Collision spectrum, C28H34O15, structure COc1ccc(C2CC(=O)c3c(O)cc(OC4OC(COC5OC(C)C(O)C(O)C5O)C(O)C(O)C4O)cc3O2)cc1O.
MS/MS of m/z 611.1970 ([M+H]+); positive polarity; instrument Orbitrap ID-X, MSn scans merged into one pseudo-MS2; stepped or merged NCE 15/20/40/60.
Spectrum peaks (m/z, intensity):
(67.0177,137)(C4H3O+) (71.0489,267)(C4H7O+) (85.0281,249)(C4H5O2+) (129.0541,171)(C6H9O3+) (153.0181,1000)(C7H5O4+) (171.0288,156)(C7H7O5+) (177.0546,364)(C10H9O3+) (303.0861,736)(C16H15O6+)
